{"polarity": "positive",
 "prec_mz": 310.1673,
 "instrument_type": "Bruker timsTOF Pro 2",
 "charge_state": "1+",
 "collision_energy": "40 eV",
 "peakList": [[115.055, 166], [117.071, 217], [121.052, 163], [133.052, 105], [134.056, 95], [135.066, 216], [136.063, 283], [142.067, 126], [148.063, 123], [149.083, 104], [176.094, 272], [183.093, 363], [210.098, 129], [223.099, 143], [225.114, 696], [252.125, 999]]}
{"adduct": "[M+H]+", "neutral_mass": "309.1590", "precursor_ion": "C17H20N5O+", "fragments": "252.125 C14H14N5+, 176.094 C8H10N5+, 136.063 C5H6N5+, 117.071 C9H9+, 115.055 C9H7+", "formula": "C17H19N5O", "rdbe": "11", "groups": "aniline nitrogen; benzene ring; morpholine", "smiles": "Cc1ccccc1C1CN(c2nccn3cnnc23)C(C)CO1"}
